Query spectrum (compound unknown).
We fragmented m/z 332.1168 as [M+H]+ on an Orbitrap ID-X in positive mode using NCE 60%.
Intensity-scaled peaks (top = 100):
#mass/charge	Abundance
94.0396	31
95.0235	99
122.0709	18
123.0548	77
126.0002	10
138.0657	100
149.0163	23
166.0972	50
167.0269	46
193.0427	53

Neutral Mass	331.1103
Precursor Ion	C15H18N5O2S+
Formula	C15H17N5O2S
Rdbe	10
Groups	amide, thiophene, pyrazole, pyrimidine
Smiles	C(Cn1c(C)nc2sccc2c1=O)NC(=O)c1ccnn1CC
